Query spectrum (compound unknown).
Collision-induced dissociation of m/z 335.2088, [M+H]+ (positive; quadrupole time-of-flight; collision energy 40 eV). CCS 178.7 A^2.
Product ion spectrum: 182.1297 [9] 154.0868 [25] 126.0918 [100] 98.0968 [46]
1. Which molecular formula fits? C17H26N4O3
2. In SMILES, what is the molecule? CCc1nc(C2CCCN(C(=O)CN3CCCCCC3=O)C2)no1
3. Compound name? 1-{2-[3-(5-ethyl-1,2,4-oxadiazol-3-yl)piperidin-1-yl]-2-oxoethyl}azepan-2-one
